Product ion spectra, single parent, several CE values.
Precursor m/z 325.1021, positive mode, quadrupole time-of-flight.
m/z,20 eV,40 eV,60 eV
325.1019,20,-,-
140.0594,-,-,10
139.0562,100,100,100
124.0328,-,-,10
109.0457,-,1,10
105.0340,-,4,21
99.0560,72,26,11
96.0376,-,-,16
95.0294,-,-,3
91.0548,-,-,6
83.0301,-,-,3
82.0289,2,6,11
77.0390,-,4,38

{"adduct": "[M+H]+", "fragments": "139.0562 C8H8FO+, 105.0340 C7H5O+, 99.0560 C4H7N2O+, 96.0376 C6H5F+, 82.0289 C4H4NO+, 77.0390 C6H5+", "formula": "C15H17FN2O3S", "name": "2-{[(3-fluoro-4-methoxyphenyl)methyl]sulfanyl}-N-(3-methyl-1,2-oxazol-5-yl)propanamide", "smiles": "COc1ccc(CSC(C)C(=O)Nc2cc(C)no2)cc1F"}
